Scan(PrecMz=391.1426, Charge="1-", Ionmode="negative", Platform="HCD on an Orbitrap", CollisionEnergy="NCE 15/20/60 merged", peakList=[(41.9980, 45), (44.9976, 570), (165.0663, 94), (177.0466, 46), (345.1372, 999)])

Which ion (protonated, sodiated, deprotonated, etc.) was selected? [M+HCOO]-
Neutral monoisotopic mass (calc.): 346.1448
Which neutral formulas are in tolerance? C19H23ClN2O2 (-1.2 ppm), C15H21F3N4S (+1.4 ppm), C9H23FN6O5S (+2.7 ppm); 33 CHNOPSFCl formulas within 5 ppm
Which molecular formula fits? C19H23ClN2O2
Fragment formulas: 345.1372 C19H22ClN2O2-; 165.0663 C8H9N2O2-; 41.9980 CNO-
Structure, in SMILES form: Cn1cccc1C(O)CNC(=O)C1(c2ccc(Cl)cc2)CCCC1
